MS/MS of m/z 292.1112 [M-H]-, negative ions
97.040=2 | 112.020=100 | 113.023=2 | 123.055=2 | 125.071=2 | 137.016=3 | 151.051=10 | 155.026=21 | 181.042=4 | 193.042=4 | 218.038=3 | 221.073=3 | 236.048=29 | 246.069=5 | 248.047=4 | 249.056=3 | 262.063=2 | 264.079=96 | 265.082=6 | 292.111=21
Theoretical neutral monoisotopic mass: 293.1176
What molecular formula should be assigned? C14H16FN3O3
Putative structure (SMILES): O=C1CCC(NC(=O)c2cc(F)cnc2O)C2(CCC2)N1
Instrument: Bruker timsTOF Pro 2
Collision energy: 40 eV
Collision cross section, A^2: 165.9
